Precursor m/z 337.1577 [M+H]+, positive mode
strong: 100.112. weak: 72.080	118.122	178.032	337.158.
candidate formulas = C17H24N2O3S (-1.0 ppm), C7H20ClF3N10 (-2.6 ppm), C17H27ClF2S (+4.2 ppm); 24 CHNOPSFCl formulas within 5 ppm
formula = C17H24N2O3S
groups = ester; lactam; tertiary amine; thioether; benzene ring
smiles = CCN(CC)CCOC(=O)CC1(C)Sc2ccccc2NC1=O
instrument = Orbitrap ID-X
collision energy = 30% (normalized)
